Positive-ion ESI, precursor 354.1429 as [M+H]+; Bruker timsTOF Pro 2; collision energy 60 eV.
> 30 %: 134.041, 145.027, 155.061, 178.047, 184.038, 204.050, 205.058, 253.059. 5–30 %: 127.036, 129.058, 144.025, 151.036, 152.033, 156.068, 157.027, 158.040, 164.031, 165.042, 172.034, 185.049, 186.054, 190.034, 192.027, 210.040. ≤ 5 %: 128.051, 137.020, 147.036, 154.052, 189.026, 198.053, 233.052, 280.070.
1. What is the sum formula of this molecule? C17H18F3N3O2
2. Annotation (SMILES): CCN(CC)C(=O)c1nn(-c2ccccc2C(F)(F)F)c(C)cc1=O
